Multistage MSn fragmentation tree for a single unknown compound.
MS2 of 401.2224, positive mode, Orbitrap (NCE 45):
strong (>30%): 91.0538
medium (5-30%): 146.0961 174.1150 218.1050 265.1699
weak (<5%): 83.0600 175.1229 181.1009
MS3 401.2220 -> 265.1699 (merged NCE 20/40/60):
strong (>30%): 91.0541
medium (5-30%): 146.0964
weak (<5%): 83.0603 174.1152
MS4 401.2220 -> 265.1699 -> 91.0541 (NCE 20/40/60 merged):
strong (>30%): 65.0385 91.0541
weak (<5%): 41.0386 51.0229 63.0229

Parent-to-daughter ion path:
C26H29N2O2+ -(C8H8O2)-> C18H21N2+ -(C11H14N2)-> C7H7+
Determine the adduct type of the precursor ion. [M+H]+. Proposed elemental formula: C26H28N2O2. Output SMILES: C(c1ccccc1)N1CCN(Cc2ccccc2)C(C(=O)OCc2ccccc2)C1. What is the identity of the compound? Benzyl (R)-1,4-dibenzylpiperazine-2-carboxylate.
